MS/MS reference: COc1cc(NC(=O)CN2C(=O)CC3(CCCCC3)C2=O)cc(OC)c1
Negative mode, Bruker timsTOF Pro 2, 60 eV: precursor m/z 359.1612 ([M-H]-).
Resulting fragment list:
84.010(54) <C3H2NO2-> / 137.048(87) <C7H7NO2-> / 149.012(148) <C7H3NO3-> / 150.091(22) <C9H12NO-> / 164.035(65) <C8H6NO3-> / 166.087(999) <C9H12NO2->
